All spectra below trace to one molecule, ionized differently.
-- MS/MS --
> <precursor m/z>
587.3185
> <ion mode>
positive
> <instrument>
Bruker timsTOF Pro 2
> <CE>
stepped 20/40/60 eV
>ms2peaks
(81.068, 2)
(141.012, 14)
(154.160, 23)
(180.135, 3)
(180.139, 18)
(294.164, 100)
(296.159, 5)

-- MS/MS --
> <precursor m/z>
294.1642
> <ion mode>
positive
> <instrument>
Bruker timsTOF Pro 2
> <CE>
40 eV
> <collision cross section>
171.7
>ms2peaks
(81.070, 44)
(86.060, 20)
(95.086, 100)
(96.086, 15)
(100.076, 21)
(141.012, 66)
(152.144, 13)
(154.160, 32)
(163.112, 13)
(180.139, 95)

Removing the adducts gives 293.1556 from 587.3185 as [2M+H]+; 293.1569 from 294.1642 as [M+H]+.
From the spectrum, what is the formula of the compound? C15H23N3OS. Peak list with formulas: from the [M+H]+ precursor, 180.139 C11H18NO+; 154.160 C10H20N+; 141.012 C5H5N2OS+; 95.086 C7H11+; 81.070 C6H9+. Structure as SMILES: c1(NC(=O)N2CCCC3(CCCCC3)C2)nc(C)cs1.
